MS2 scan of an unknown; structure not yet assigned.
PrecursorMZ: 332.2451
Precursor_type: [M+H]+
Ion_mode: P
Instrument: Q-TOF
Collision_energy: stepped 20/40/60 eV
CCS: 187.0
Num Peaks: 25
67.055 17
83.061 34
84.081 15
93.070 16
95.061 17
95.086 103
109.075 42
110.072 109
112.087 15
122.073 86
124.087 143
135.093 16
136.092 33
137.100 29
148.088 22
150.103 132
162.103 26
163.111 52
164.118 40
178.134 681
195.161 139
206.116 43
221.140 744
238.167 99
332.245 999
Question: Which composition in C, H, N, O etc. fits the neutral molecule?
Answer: C18H29N5O
Question: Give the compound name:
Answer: 1-[(cyclohex-1-en-1-yl)methyl]-3-[1-(1,3-dimethyl-1H-pyrazol-5-yl)piperidin-3-yl]urea
Question: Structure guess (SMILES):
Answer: Cc1cc(N2CCCC(NC(=O)NCC3=CCCCC3)C2)n(C)n1
